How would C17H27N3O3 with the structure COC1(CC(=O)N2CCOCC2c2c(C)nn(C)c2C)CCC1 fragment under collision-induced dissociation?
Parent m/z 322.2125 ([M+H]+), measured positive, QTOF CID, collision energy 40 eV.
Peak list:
153.1029 (100, C8H13N2O+), 86.0605 (63, C4H8NO+), 138.0918 (44, C8H12NO+), 85.0651 (34, C5H9O+), 95.0494 (34, C6H7O+), 222.1240 (23, C11H16N3O2+), 135.0925 (17, C8H11N2+), 123.0920 (12, C7H11N2+)
